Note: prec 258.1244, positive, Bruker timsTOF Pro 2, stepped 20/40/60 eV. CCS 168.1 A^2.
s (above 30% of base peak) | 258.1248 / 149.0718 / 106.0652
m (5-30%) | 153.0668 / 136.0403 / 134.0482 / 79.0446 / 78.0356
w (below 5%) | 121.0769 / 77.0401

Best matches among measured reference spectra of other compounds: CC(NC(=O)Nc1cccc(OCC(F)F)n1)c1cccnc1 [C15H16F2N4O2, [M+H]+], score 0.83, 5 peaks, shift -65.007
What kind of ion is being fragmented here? [M+H]+
State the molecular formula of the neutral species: C14H15N3O2
Main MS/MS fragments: 153.0668 C7H9N2O2+, 149.0718 C8H9N2O+, 136.0403 C7H6NO2+, 134.0482 C7H6N2O+, 106.0652 C7H8N+, 78.0356 C5H4N+, 77.0401 C6H5+
Tentative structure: CC(NC(=O)c1cc(C2CC2)on1)c1cccnc1
